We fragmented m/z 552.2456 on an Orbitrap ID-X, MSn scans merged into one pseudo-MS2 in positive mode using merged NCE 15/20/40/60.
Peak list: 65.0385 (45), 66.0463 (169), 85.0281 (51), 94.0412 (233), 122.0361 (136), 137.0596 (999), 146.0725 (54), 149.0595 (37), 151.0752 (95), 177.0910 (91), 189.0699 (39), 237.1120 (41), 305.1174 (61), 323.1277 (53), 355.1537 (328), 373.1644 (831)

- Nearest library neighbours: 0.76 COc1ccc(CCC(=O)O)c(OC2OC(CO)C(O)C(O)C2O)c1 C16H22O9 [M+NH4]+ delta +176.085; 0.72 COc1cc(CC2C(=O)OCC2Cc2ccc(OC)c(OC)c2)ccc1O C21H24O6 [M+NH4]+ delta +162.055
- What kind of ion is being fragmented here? [M+NH4]+
- Possible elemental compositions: C19H38ClF2N6O3PS (-0.5 ppm), C24H35FO12 (+1.0 ppm), C17H33ClF2N8O7 (-2.1 ppm), C27H34O11 (+3.1 ppm); 213 CHNOPSFCl formulas within 5 ppm
- What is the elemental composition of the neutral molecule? C27H34O11
- Class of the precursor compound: Lignans, neolignans and related compounds > Lignan glycosides
- Report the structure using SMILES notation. COc1ccc(CC2C(=O)OCC2Cc2ccc(OC3OC(CO)C(O)C(O)C3O)c(OC)c2)cc1OC
- What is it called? Styraxlignolide f
